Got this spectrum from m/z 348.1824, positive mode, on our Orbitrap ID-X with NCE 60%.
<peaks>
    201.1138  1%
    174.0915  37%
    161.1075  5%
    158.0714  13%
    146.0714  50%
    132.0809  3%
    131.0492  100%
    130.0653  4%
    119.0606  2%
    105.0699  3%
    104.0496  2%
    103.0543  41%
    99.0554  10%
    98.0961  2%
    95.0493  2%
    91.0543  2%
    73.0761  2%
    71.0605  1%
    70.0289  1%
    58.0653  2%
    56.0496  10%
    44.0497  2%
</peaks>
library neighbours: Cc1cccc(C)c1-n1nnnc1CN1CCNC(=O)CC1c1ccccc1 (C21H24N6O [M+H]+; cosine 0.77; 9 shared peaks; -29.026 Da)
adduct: [M+H]+
candidate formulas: C12H23ClFN9 (+0.7 ppm), C20H21N5O (+1.5 ppm), C16H29NO5S (-4.4 ppm), C11H28Cl2FN7 (-4.6 ppm); 20 CHNOPSFCl formulas within 5 ppm
formula: C20H21N5O
fragments: 174.0915 C11H12NO+; 161.1075 C10H13N2+; 158.0714 C9H8N3+; 146.0714 C8H8N3+; 131.0492 C9H7O+; 103.0543 C8H7+; 99.0554 C4H7N2O+; 56.0496 C3H6N+
rdbe: 13
smiles: O=C1CC(c2ccccc2)N(Cc2ncnn2-c2ccccc2)CCN1
